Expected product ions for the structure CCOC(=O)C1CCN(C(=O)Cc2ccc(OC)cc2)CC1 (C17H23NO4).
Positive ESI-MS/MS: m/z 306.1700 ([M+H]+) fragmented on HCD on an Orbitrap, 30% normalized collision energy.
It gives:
large (> 30 %): 158.1173 [C8H16NO2+] 121.0646 [C8H9O+]
medium (5–30 %): 112.0755 [C6H10NO+] 306.1696 [C17H24NO4+]
